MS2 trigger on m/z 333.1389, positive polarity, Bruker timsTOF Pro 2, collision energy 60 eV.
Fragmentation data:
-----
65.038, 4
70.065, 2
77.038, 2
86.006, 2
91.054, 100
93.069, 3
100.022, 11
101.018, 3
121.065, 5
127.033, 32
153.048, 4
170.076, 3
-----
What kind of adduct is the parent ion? [M+H]+
Computed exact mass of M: 332.1307
Ion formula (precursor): C16H21N4O2S+
Q: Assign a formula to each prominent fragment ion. 127.033 C5H7N2S+; 121.065 C8H9O+; 91.054 C7H7+
Give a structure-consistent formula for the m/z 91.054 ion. C7H7+
The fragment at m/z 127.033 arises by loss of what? C11H14N2O2
Key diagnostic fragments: 91.054 = benzyl/tropylium; 77.038 = phenyl
Formula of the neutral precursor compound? C16H20N4O2S
RDBE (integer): 9
Substructures: methoxy, urea, benzene ring, piperazine, thiazole
What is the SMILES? COc1ccccc1CNC(=O)N1CCN(c2nccs2)CC1
Which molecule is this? N-[(2-methoxyphenyl)methyl]-4-(1,3-thiazol-2-yl)piperazine-1-carboxamide
